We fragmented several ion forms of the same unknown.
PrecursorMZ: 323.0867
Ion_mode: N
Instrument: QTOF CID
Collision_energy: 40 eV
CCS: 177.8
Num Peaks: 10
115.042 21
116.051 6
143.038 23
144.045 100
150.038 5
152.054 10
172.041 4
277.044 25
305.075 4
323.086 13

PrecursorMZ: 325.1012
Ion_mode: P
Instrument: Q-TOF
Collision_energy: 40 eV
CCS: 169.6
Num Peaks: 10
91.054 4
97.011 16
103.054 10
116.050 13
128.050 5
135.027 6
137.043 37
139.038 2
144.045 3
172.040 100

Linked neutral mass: 324.0940 from 323.0867 as [M-H]-, 324.0939 from 325.1012 as [M+H]+
1. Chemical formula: C18H16N2O2S
2. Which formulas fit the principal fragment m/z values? from the [M-H]- precursor, 277.044 C16H9N2OS-, 152.054 C8H10NS-, 144.045 C9H6NO-, 143.038 C9H5NO-, 115.042 C8H5N-
3. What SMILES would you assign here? O=C(c1cc2ccccc2[nH]c1=O)N1CCCC1c1ccsc1
